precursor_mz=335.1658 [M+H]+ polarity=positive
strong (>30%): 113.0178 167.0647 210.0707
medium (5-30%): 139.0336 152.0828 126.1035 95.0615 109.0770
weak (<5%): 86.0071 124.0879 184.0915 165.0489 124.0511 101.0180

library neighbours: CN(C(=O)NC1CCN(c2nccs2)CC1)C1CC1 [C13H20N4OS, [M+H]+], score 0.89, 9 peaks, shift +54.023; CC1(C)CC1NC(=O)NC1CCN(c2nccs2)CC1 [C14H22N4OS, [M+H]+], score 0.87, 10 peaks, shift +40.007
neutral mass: 334.1576
candidate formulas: C17H25F3OS (+2.1 ppm), C15H28ClN2O2P (+2.5 ppm), C9H21F3N6O4 (+2.7 ppm), C15H22N6OS (+2.8 ppm), C17H23ClN4O (+7.4 ppm); 42 CHNOPSFCl formulas within 10 ppm
formula: C15H22N6OS
groups: urea; piperidine; pyrazole; thiazole
smiles: CCc1nn(C)cc1NC(=O)NC1CCN(c2nccs2)CC1
instrument: Bruker timsTOF Pro 2
collision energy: 40 eV
ccs: 182.3
